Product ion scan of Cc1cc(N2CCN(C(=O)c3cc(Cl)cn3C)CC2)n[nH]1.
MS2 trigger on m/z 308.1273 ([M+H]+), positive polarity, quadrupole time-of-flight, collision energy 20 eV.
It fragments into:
strong (>30%): 142.006 [C6H5ClNO+] 193.109 [C9H13N4O+]
medium (5-30%): 308.128 [C14H19ClN5O+] 165.114 [C8H13N4+]
weak (<5%): 185.049 [C8H10ClN2O+]
CCS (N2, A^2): 172.1
